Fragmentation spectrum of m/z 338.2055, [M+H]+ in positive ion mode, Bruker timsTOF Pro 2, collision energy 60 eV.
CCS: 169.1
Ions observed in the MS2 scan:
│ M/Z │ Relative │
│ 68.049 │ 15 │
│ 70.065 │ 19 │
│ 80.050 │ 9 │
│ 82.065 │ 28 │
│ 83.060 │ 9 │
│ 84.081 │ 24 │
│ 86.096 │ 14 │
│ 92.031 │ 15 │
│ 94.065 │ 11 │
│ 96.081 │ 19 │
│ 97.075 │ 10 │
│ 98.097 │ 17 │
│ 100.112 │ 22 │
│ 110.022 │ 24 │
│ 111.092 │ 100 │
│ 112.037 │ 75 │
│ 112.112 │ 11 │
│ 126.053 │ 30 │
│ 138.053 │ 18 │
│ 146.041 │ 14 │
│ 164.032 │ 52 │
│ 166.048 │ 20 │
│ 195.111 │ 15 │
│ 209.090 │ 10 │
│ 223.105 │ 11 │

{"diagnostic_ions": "70.065 = pyrrolinium (proline/pyrrolidine immonium)", "formula": "C15H26F3N3O2", "smiles": "FC(F)(F)CN1CCC(N2CCCN(CC(C)(C)O)CC2)C1=O"}
